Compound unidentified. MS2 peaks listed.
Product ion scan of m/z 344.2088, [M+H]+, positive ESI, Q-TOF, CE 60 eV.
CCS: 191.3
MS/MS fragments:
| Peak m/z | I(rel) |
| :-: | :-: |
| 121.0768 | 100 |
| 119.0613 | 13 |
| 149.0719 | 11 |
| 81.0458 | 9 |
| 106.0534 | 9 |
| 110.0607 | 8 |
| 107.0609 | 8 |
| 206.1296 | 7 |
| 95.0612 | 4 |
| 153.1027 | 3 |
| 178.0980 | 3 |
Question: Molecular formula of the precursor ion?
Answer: C18H26N5O2+
Question: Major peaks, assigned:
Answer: 206.1296 C11H16N3O+; 149.0719 C8H9N2O+; 121.0768 C7H9N2+; 119.0613 C7H7N2+; 110.0607 C6H8NO+; 107.0609 C6H7N2+; 106.0534 C6H6N2+; 81.0458 C4H5N2+
Question: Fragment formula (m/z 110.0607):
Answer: C6H8NO+
Question: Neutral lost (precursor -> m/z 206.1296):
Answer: C7H10N2O
Question: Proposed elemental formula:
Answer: C18H25N5O2
Question: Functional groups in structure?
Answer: amide; tertiary amine; piperazine; imidazole
Question: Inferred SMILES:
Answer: Cc1noc(C)c1CN1CCN(C(=O)C2CCCc3nccn32)CC1
